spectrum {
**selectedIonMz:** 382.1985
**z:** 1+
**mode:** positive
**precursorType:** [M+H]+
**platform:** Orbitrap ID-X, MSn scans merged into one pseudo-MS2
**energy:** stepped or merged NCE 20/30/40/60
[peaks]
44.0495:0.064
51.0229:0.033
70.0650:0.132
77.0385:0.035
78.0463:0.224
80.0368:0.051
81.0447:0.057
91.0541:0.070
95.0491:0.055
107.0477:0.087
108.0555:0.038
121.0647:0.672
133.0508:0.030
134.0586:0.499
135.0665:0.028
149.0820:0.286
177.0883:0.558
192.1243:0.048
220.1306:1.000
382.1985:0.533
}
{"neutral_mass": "381.1913", "diagnostic_ions": "121.0647 = methoxybenzyl, 91.0541 = benzyl/tropylium, 77.0385 = phenyl", "formula": "C19H23N7O2", "rdbe": "12", "smiles": "COc1ccc(CCC(=O)N2CCN(c3ncnc4c3nnn4C)CC2)cc1"}
